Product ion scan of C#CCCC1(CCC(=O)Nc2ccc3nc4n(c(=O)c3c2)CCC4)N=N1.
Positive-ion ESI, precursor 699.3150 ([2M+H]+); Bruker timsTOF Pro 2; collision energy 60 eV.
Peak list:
200.0821 2
201.0900 26
203.0829 4
228.0773 14
242.0933 23
282.1240 4
322.1558 100
CCS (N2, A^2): 257.1
